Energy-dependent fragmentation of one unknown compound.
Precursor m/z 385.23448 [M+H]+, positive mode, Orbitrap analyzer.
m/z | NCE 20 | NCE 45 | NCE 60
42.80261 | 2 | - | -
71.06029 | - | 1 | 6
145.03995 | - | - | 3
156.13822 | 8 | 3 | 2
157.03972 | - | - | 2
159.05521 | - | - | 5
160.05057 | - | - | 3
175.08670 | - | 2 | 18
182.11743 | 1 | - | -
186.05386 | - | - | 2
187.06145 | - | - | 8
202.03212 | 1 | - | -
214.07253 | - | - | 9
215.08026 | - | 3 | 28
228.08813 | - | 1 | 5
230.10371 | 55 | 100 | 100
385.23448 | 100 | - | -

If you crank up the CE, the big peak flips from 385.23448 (C20H29N6O2+) to 230.10371 (C11H12N5O+).
1. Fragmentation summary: 230.10371 C11H12N5O+, 175.08670 C10H11N2O+
2. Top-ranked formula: C20H28N6O2
3. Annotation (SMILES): CN(C)c1ncn(-c2cccc(NC(=O)N3CCC(C4CCOCC4)C3)c2)n1
